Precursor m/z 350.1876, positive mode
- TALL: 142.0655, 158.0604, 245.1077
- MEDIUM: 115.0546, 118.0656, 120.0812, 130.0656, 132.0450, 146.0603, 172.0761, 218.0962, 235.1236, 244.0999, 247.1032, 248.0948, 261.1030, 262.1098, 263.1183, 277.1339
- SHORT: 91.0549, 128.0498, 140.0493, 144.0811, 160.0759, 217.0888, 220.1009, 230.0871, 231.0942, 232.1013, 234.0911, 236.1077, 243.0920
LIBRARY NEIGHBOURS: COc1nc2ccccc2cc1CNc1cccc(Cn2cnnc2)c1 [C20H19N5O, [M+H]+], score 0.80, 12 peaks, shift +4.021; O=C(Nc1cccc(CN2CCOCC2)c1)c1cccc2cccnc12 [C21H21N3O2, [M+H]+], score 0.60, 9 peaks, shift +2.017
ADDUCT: [M+H]+
CANDIDATE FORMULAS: C14H23N9S (+1.7 ppm), C13H27F4N3OS (-2.2 ppm), C21H23N3O2 (+3.7 ppm), C26H23N (-7.8 ppm), C10H25F2N5O6 (+8.7 ppm); 38 CHNOPSFCl formulas within 10 ppm
FORMULA: C21H23N3O2
SMILES: COc1nc2ccccc2cc1CNc1cccc(CN(C)C(C)=O)c1
INSTRUMENT: Bruker timsTOF Pro 2
COLLISION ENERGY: 40 eV
CCS: 176.0
